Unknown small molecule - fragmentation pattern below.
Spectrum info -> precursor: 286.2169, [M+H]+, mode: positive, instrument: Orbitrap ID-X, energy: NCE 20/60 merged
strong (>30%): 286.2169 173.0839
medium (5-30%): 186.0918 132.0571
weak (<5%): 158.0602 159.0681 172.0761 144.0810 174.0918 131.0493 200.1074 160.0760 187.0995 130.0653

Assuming [M+H]+, what neutral mass results? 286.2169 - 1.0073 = 285.2096 Da.
3 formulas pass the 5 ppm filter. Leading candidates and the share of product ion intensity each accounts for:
C19H27NO +1.3 ppm, 100%
C9H25F2N7O +2.7 ppm, 9%
C16H28FNO2 -2.7 ppm, 0%
Formula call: C19H27NO | +1.3 ppm | RDBE 7
Annotated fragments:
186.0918 C12H12NO+, loss of C7H16
173.0839 C11H11NO+, loss of C8H17
158.0602 C10H8NO+, loss of C9H20
The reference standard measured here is 1-Methyl-2-nonylquinolin-4(1H)-one, C19H27NO, CCCCCCCCCc1cc(=O)c2ccccc2n1C.
Is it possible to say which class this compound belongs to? Quinolones and derivatives
